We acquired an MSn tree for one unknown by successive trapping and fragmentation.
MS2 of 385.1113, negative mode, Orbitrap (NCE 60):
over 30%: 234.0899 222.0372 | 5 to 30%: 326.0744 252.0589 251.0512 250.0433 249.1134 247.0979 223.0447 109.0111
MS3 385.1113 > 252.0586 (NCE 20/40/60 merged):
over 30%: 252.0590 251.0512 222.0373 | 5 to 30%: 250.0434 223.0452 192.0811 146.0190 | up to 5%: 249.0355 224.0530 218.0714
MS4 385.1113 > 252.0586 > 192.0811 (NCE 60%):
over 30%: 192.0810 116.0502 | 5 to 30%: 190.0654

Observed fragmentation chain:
C22H17N4OS- -(C8H7NO)-> C14H10N3S- -(N2S)-> C14H10N-
1. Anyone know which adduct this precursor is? [M-H]-
2. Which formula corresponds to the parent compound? C22H18N4OS
3. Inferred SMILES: CNC(=O)c1ccccc1Sc1ccc2c(C=Cc3ccccn3)n[nH]c2c1
4. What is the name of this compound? Axitinib
